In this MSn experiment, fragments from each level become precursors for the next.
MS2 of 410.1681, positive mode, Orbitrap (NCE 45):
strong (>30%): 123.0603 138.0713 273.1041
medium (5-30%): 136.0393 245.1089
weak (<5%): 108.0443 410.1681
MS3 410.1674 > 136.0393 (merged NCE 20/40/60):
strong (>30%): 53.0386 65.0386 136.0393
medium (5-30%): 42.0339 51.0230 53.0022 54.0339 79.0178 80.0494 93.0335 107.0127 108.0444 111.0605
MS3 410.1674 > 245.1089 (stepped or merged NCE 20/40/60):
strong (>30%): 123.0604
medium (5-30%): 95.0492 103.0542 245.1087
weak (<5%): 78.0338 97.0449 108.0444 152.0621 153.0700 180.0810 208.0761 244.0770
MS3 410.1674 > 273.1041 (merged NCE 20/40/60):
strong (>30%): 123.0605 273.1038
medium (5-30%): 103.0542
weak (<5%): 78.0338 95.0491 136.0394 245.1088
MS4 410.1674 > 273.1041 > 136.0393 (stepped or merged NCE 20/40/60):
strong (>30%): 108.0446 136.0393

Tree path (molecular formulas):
C23H22F2N3O2+ -(C16H16F2N2)-> C7H6NO2+
C23H22F2N3O2+ -(C9H8FNO)-> C14H14FN2O+
C23H22F2N3O2+ -(C8H8FN)-> C15H14FN2O2+ -(C8H8FN)-> C7H6NO2+
Adduct: [M+H]+
Formula: C23H21F2N3O2
Smiles: Cc1cc(CNC(=O)c2cncc(C(=O)NCc3ccc(F)c(C)c3)c2)ccc1F
